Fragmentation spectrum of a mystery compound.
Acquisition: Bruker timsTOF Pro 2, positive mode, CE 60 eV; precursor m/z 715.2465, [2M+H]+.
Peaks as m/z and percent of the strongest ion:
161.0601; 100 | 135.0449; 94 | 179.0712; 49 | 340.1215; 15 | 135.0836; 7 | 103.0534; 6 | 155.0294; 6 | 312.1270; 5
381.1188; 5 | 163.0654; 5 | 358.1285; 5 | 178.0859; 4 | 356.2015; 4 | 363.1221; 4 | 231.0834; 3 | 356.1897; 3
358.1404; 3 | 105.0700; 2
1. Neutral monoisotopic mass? 357.1212
2. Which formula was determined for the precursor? C38H39N2O12+
3. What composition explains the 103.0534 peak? C8H7+
4. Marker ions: 135.0449 = methylenedioxybenzyl or methoxybenzoyl
5. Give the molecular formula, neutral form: C19H19NO6
6. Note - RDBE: 11
7. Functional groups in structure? carboxylic acid, amide, methoxy, benzene ring
8. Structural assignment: COc1cc(C(=O)O)ccc1CCNC(=O)C1COc2ccccc2O1
